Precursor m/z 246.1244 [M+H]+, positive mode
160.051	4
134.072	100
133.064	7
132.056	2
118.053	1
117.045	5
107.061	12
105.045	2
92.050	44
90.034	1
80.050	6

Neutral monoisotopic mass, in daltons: 245.1164. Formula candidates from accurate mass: C8H18F3N3S (-0.9 ppm), C13H15N3O2 (+2.8 ppm), C12H20ClNO2 (-4.6 ppm); 10 CHNOPSFCl formulas within 10 ppm. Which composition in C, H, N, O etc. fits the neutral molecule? C13H15N3O2. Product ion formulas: 134.072 C7H8N3+; 92.050 C6H6N+; 80.050 C5H6N+. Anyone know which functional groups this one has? amide, benzene ring, imidazole. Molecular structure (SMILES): c1cccc2nc(NC(=O)C3CCOCC3)[nH]c12. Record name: N-(1H-1,3-benzodiazol-2-yl)oxane-4-carboxamide. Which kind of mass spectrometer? Bruker timsTOF Pro 2. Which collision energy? 60 eV. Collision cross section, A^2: 157.2.
